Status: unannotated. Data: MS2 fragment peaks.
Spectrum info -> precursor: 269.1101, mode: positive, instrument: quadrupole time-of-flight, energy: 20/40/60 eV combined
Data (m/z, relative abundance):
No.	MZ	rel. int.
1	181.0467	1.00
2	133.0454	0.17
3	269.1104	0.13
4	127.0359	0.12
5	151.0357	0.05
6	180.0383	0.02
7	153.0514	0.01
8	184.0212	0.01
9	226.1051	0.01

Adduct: [M+H]+
Formula: C13H14F2N2O2
Smiles: CCN1C(=O)NC2CC1(C)Oc1c(F)cc(F)cc12
